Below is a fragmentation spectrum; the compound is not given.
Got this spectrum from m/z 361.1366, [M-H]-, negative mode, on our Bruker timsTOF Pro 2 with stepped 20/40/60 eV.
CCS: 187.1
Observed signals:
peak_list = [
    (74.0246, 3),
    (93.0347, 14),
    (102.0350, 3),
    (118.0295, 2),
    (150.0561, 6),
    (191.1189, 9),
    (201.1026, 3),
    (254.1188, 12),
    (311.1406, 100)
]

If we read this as [M-H]-, the neutral should be 361.1366 + 1.0073 = 362.1439 Da.
Mass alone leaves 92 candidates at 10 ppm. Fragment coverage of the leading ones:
C19H20F2N2O3 -0.9 ppm, 100%
C14H21ClF2N6O +1.5 ppm, 100%
C12H17F3N8O2 +3.4 ppm, 100%
C14H18N8O4 -3.4 ppm, 100%
Same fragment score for C19H20F2N2O3 and C14H18N8O4; reported formula C19H20F2N2O3 (error -0.9 ppm, RDBE 10).
Product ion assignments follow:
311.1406 C18H19N2O3-, loss of CF2
191.1189 C11H15N2O-, loss of C8H4F2O2
150.0561 C8H8NO2-, loss of C11H11F2NO
93.0347 C6H5O-, loss of C13H14F2N2O2
Here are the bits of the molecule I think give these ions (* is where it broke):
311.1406 *Oc1ccccc1C(=O)NCC(=O)NCc1ccc(CC)cc1
191.1189 *NCC(=O)NCc1ccc(CC)cc1
150.0561 *CNC(=O)c1ccccc1O*
93.0347 *Oc1ccccc1*
Note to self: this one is CCc1ccc(CNC(=O)CNC(=O)c2ccccc2OC(F)F)cc1, C19H20F2N2O3.
Be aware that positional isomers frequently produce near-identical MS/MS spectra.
